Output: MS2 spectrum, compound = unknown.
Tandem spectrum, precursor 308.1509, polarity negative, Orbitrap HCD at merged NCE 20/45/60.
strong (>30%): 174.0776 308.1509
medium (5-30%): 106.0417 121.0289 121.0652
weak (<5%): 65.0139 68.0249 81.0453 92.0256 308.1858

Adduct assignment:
[M-H]-
What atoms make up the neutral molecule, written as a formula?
C17H19N5O
What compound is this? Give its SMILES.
COc1cccc(CCNc2cc(-n3ccnc3C)ncn2)c1
Best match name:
N-[2-(3-methoxyphenyl)ethyl]-6-(2-methyl-1H-imidazol-1-yl)pyrimidin-4-amine
